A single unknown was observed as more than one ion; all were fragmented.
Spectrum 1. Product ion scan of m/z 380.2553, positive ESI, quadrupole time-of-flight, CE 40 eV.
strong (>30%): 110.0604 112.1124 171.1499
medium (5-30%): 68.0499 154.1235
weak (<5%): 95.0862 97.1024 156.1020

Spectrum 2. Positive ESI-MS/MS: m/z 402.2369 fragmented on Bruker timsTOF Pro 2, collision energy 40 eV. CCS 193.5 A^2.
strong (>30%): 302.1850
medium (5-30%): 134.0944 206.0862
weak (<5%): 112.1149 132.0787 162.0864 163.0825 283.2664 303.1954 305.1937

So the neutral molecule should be 379.2480 from 380.2553 as [M+H]+, 379.2477 from 402.2369 as [M+Na]+.
FORMULA	C20H33N3O4
FRAGMENTS	from the [M+Na]+ precursor, 302.1850 C15H25N3NaO2+; 163.0825 C7H12N2NaO+; 134.0944 C7H13NNa+
SMILES	Cc1noc(C)c1CN(C)C(=O)C1(NC(=O)OC(C)(C)C)CCC(C)CC1
NAME	tert-butyl N-(1-{[(3,5-dimethyl-1,2-oxazol-4-yl)methyl](methyl)carbamoyl}-4-methylcyclohexyl)carbamate
